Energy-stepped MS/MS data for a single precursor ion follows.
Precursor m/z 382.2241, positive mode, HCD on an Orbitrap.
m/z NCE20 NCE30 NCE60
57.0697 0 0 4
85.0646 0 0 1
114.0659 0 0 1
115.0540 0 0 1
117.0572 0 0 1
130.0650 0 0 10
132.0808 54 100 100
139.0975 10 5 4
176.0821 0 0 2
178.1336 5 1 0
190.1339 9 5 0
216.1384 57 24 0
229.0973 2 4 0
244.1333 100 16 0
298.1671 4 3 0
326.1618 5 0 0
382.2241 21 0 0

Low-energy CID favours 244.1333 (C15H18NO2+), whereas high-energy CID favours 132.0808 (C9H10N+).
Adduct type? [M+H]+. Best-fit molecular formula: C21H27N5O2. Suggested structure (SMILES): Cc1nnc2n1CCN(C(=O)C1Cc3ccccc3CN1C(=O)CC(C)C)C2.
